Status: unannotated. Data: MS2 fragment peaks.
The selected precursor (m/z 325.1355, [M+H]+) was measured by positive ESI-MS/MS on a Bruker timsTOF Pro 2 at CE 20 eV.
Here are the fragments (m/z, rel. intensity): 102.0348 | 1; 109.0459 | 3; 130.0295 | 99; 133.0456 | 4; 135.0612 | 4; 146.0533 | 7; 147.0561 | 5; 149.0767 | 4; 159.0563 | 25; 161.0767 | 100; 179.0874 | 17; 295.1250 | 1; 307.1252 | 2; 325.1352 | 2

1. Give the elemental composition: C19H17FN2O2
2. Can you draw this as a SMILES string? N#Cc1ccc(C(=O)NCC2CCOC2c2ccc(F)cc2)cc1
